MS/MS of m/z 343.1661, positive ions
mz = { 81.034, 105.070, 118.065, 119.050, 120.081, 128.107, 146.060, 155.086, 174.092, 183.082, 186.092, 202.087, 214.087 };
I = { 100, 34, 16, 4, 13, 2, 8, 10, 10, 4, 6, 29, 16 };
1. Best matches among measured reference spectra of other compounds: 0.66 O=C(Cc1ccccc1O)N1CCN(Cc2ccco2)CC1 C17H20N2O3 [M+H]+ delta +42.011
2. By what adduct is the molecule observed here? [M+H]+
3. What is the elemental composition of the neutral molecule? C19H22N2O4
4. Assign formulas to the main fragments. 214.087 C13H12NO2+, 202.087 C12H12NO2+, 174.092 C11H12NO+, 146.060 C9H8NO+, 120.081 C8H10N+, 118.065 C8H8N+, 105.070 C8H9+, 81.034 C5H5O+
5. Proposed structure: COCc1ccccc1CNC(=O)C1CC(=O)N(Cc2ccco2)C1
6. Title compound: 1-[(furan-2-yl)methyl]-N-{[2-(methoxymethyl)phenyl]methyl}-5-oxopyrrolidine-3-carboxamide
7. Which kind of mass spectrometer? Bruker timsTOF Pro 2
8. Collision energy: 40 eV
9. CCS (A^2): 174.9
